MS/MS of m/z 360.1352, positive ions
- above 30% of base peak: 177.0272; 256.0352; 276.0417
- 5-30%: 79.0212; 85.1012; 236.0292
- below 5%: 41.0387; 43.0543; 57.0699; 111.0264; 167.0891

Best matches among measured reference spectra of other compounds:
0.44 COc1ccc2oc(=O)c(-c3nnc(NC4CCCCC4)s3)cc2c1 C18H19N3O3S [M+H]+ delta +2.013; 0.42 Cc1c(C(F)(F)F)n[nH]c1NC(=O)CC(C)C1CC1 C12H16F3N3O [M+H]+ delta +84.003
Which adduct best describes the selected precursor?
[M+H]+
Molecular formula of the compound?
C16H20F3N3OS
Characteristic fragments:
57.0699 = butyl cation
Proposed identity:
Penthiopyrad
Tentative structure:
CC(C)CC(C)c1sccc1NC(=O)c1cn(C)nc1C(F)(F)F
Which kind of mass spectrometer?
Orbitrap ID-X
Energy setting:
30% (normalized)
